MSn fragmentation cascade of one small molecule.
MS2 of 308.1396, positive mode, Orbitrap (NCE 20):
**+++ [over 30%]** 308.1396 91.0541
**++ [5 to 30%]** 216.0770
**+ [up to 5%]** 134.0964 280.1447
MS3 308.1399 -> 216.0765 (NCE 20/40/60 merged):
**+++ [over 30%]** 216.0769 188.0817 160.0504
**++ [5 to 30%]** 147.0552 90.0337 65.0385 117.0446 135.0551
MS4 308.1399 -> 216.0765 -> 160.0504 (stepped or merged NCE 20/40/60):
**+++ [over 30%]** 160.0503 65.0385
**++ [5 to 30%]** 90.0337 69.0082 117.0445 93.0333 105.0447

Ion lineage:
C18H18N3O2+ -(C7H8)-> C11H10N3O2+ -(C3H4O)-> C8H6N3O+
Q: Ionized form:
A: [M+H]+
Q: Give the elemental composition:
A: C18H17N3O2
Q: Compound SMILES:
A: O=C1CN(c2nc3ccccc3o2)CCN1Cc1ccccc1
